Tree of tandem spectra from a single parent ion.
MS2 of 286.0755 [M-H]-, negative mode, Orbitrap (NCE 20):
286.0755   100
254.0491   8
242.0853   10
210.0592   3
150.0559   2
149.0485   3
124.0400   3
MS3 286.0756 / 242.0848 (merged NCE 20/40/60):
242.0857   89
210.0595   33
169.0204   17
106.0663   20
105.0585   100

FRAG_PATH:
C12H16NO5S-, minus CO2 gives C11H16NO3S-
{"formula": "C12H17NO5S", "smiles": "COC(C)CS(=O)(=O)Nc1ccc(C(=O)O)c(C)c1"}
